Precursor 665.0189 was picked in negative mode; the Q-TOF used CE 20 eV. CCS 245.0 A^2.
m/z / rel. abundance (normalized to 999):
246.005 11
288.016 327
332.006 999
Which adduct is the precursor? [2M-H]-
Predicted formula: C15H11NO4S2
Precursor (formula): C30H21N2O8S4-
Enter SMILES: O=C(O)c1ccc(C(=O)NC(c2cccs2)c2cccs2)o1
